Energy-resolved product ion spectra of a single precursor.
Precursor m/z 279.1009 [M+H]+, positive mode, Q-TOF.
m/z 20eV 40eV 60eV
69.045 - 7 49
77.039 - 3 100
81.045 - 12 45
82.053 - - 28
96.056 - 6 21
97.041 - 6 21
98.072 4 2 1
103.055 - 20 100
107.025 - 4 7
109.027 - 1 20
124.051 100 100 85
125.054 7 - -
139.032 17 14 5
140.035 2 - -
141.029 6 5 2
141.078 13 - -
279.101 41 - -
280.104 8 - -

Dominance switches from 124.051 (C5H6N3O+) to 103.055 (C8H7+) across the collision energy range.
{"fragments": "141.078 C5H9N4O+, 139.032 C8H8Cl+, 124.051 C5H6N3O+, 103.055 C8H7+, 96.056 C4H6N3+, 82.053 C4H6N2+, 81.045 C4H5N2+, 77.039 C6H5+", "formula": "C13H15ClN4O", "smiles": "CC(NC(=O)Nc1cnn(C)c1)c1cccc(Cl)c1"}
